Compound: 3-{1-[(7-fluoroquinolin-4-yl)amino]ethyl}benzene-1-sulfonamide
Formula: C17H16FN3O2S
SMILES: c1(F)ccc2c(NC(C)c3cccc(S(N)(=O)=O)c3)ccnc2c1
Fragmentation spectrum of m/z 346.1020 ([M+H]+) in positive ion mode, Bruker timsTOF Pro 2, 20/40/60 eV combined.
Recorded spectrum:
77.040 = 28, 103.055 = 98, 104.063 = 54, 105.071 = 41, 120.082 = 26, 122.041 = 22, 136.057 = 23, 146.041 = 56, 163.068 = 991, 184.044 = 96, 346.103 = 999
Ion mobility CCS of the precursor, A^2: 181.5
